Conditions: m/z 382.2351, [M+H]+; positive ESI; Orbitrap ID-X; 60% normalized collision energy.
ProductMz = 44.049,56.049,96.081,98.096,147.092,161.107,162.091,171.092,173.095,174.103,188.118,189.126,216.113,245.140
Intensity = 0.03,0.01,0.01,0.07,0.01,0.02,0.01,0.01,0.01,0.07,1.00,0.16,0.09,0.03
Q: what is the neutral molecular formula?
C20H27N7O
Predicted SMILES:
Cc1nc2c(c(C)nn2C)c(C)c1CC(=O)N1CCCC(Cn2ccnn2)C1
